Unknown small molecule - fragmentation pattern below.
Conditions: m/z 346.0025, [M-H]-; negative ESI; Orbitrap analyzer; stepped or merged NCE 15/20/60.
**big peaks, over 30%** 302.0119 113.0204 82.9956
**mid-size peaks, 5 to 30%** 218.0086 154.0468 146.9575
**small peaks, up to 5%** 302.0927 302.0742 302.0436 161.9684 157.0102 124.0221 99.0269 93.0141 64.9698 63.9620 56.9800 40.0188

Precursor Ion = C13H10F2NO4S2-
Formula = C13H11F2NO4S2
Groups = carboxylic acid, sulfonamide, benzene ring, thiophene, aryl fluoride
Smiles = CC(NS(=O)(=O)c1ccsc1C(=O)O)c1ccc(F)c(F)c1
